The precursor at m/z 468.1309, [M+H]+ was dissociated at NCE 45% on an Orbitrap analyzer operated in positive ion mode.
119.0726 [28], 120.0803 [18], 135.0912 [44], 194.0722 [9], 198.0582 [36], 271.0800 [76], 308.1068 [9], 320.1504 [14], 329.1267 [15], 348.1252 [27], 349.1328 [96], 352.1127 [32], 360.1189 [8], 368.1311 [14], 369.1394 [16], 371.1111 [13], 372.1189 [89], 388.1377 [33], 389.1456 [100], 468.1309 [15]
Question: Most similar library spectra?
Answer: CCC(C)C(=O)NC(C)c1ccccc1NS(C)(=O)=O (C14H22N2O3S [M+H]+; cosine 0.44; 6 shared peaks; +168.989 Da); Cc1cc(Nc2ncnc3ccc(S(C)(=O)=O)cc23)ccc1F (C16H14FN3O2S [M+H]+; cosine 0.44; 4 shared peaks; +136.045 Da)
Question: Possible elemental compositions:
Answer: C20H20F3N5O3S (-0.6 ppm), C16H26ClN5O7S (-1.1 ppm), C24H25Cl2F2NO2 (+1.2 ppm), C26H18FN5OS (+4.3 ppm); 156 CHNOPSFCl formulas within 5 ppm
Question: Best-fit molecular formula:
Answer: C20H20F3N5O3S
Question: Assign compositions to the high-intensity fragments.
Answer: 389.1456 C19H18F3N5O+, 271.0800 C11H10F3N4O+, 135.0912 C8H11N2+
Question: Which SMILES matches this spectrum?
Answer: CN(c1cccc(CNc2nc(Nc3ccc(O)cc3)ncc2C(F)(F)F)c1)S(C)(=O)=O
